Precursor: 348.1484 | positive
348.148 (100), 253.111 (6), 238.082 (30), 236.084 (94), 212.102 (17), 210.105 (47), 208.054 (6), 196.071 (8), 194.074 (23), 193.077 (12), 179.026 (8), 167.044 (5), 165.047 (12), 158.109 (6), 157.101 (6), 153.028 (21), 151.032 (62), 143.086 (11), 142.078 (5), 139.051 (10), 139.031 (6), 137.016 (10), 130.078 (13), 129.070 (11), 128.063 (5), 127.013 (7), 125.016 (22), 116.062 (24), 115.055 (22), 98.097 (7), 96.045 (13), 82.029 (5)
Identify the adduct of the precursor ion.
[M+H]+
Predicted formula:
C18H22ClN3O2
What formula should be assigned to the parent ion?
C18H23ClN3O2+
Which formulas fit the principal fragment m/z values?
236.084 C13H15ClNO+; 210.105 C12H17ClN+; 194.074 C11H13ClN+; 151.032 C9H8Cl+; 125.016 C7H6Cl+; 116.062 C9H8+; 115.055 C9H7+; 96.045 C5H6NO+
Substructure-indicative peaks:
125.016 = chlorobenzyl
Top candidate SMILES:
Cc1cc(CNC(=O)N2CCC(C)(c3ccc(Cl)cc3)CC2)on1
Proposed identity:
4-(4-chlorophenyl)-4-methyl-N-[(3-methyl-1,2-oxazol-5-yl)methyl]piperidine-1-carboxamide
Instrument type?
Bruker timsTOF Pro 2
CE:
20/40/60 eV combined
Collision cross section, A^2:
183.7
